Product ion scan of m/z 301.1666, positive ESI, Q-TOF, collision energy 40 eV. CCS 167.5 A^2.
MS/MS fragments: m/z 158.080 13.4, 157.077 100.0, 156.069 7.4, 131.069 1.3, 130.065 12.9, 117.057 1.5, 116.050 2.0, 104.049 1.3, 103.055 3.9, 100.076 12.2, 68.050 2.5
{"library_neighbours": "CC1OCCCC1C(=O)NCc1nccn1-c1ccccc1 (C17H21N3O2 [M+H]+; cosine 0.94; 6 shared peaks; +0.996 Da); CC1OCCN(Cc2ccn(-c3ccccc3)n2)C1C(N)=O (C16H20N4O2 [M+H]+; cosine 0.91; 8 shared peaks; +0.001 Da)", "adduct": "[M+H]+", "neutral_mass": "300.1586", "formula": "C16H20N4O2", "groups": "amide, methoxy, tertiary amine, benzene ring, pyrrolidine, imidazole", "smiles": "COC1CC(C(N)=O)N(Cc2nccn2-c2ccccc2)C1"}
